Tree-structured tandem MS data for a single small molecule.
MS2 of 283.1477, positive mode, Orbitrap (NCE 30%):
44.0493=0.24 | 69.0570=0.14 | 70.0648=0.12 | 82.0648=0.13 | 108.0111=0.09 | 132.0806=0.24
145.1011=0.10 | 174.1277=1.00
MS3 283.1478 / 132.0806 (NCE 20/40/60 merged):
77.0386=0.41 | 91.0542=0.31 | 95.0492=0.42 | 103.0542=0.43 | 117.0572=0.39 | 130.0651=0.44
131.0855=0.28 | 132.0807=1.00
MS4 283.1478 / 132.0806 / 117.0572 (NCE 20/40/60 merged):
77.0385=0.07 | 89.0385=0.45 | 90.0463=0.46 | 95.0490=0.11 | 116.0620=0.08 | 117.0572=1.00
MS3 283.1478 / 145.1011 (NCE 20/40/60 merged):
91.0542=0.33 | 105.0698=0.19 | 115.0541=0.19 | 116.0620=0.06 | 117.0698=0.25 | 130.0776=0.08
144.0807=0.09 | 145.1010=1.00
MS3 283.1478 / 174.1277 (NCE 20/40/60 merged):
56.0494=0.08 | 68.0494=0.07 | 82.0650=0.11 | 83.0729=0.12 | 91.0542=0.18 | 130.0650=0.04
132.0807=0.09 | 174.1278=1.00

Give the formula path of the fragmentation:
C14H23N2O2S+, minus C3H10N2O2S gives C11H13+
C14H23N2O2S+, minus C2H7NO2S gives C12H16N+
Q: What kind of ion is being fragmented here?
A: [M+H]+
Q: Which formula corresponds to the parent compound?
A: C14H22N2O2S
Q: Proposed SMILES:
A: CN(C)S(=O)(=O)N1CCC(Cc2ccccc2)CC1
